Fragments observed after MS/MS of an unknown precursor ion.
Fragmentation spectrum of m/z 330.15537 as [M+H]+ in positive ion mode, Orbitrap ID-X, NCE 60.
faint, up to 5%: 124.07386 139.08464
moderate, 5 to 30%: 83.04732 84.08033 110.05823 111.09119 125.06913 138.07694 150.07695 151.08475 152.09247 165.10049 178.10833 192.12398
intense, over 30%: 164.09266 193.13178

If [M+H]+ is correct, the neutral compound is 330.15537 - 1.0073 = 329.1481 Da.
Q: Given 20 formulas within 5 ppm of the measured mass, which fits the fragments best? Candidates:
C11H20ClN9O +0.5 ppm, 100%
C10H20N9O2P +1.0 ppm, 100%
C16H19N5O3 -2.1 ppm, 100%
Tie-break: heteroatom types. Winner C16H19N5O3 (-2.1 ppm, RDBE 10); runner-up C11H20ClN9O needs more element kinds.
Explaining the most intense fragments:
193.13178 C9H15N5+, loss of C7H5O3
165.10049 C7H11N5+, loss of C9H9O3
164.09266 C7H10N5+, loss of C9H10O3
150.07695 C6H8N5+, loss of C10H12O3
84.08033 C5H10N+, loss of C11H10N4O3; tetrahydropyridinium (piperidine type)
Taken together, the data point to Nc1nc(COc2ccc3c(c2)OCO3)nc(N2CCCCC2)n1 (C16H19N5O3).
